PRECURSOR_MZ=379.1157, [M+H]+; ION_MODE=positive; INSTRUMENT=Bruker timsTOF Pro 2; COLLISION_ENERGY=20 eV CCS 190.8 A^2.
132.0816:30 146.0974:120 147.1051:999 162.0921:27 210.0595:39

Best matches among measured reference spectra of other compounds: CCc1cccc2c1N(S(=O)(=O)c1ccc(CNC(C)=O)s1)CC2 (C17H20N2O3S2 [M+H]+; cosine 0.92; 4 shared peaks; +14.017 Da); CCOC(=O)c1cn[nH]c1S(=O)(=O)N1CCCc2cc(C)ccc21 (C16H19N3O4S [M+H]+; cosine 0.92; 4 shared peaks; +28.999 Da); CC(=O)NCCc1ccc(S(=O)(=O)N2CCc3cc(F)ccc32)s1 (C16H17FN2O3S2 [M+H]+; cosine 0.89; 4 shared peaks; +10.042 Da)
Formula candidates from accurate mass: C15H23FN2O4S2 (+0.3 ppm), C17H22Cl2F2N2O (+1.8 ppm), C18H22N2O3S2 (+3.3 ppm), C11H23FN2O9S (-6.4 ppm), C14H16FN8O2P (-8.9 ppm); 146 CHNOPSFCl formulas within 10 ppm
Best-fit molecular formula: C18H22N2O3S2
Deduced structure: CCc1cccc2c1N(S(=O)(=O)c1ccc(CCNC(C)=O)s1)CC2
